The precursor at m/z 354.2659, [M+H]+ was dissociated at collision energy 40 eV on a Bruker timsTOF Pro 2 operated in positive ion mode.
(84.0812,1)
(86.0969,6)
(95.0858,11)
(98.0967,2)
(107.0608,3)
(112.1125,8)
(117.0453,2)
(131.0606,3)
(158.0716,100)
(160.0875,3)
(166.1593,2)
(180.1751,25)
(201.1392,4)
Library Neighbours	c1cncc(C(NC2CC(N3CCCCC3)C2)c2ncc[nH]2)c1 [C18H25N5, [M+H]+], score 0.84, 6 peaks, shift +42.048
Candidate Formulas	C18H32FN5O (-1.3 ppm), C21H31N5 (+1.9 ppm), C13H35N7O2S (+3.8 ppm); 14 CHNOPSFCl formulas within 10 ppm
Formula	C21H31N5
Fragments	180.1751 C12H22N+, 158.0716 C9H8N3+, 95.0858 C7H11+
Name	[(1H-imidazol-2-yl)(pyridin-3-yl)methyl]({[1-(piperidin-1-yl)cyclohexyl]methyl})amine
Smiles	C1CCCCN1C1(CNC(c2cccnc2)c2ncc[nH]2)CCCCC1
